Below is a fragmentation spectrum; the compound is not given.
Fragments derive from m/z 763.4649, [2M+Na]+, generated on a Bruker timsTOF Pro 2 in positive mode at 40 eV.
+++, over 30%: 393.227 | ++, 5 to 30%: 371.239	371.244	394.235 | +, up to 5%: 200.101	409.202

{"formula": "C21H30N4O2", "smiles": "CCC(NC(=O)N1CCC(c2ccc(OC)cc2)C1)c1c(C)nn(C)c1C"}
